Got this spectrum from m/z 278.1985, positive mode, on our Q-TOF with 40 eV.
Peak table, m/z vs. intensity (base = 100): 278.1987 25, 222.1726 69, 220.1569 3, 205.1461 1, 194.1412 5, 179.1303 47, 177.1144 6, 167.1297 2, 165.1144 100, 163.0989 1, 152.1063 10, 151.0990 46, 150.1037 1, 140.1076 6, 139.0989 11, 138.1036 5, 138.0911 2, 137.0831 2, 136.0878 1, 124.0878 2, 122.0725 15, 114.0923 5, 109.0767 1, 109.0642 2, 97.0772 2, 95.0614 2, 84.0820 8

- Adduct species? [M+H]+
- Neutral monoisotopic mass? 277.1903
- Elemental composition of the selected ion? C14H24N5O+
- For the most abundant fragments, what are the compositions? 222.1726 C11H20N5+, 179.1303 C9H15N4+, 165.1144 C8H13N4+, 151.0990 C7H11N4+, 140.1076 C8H14NO+, 139.0989 C6H11N4+, 122.0725 C6H8N3+, 84.0820 C5H10N+
- How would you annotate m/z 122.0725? C6H8N3+
- Fragment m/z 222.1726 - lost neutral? C3H4O
- What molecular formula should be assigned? C14H23N5O
- From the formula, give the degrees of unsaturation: 6
- Substructures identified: amide, aniline nitrogen, pyrimidine
- Best-matching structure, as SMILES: CCC(=O)N1CCCN(c2ccnc(N(C)C)n2)CC1
